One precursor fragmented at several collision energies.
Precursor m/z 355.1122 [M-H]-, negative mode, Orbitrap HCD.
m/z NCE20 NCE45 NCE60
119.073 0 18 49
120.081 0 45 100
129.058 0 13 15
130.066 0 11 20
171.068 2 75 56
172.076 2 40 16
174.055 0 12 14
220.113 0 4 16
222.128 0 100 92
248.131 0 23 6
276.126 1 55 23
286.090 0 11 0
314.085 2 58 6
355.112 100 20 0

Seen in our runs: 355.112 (C19H19N2O3S-) tops the low-energy scan, 120.081 (C8H10N-) tops the high-energy scan.
1. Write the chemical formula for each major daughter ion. 172.076 C11H10NO-; 171.068 C11H9NO-; 130.066 C9H8N-; 129.058 C9H7N-; 120.081 C8H10N-; 119.073 C8H9N-
2. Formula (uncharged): C19H20N2O3S
3. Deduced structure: Cc1cc(C)cc(NS(=O)(=O)c2ccc(-c3c(C)noc3C)cc2)c1
4. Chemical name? 4-(3,5-DIMETHYL-1,2-OXAZOL-4-YL)-N-(3,5-DIMETHYLPHENYL)BENZENE-1-SULFONAMIDE
